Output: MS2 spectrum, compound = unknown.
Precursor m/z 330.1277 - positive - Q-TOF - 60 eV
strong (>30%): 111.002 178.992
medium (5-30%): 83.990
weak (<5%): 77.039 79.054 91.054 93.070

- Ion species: [M+H]+
- So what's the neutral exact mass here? 329.1198
- Molecular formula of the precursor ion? C17H20N3O2S+
- Which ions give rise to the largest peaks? 178.992 C7H3N2O2S+
- Composition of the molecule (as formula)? C17H19N3O2S
- Structure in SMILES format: O=C(NC1CC2CC1C1CCCC21)c1cnc2sccn2c1=O
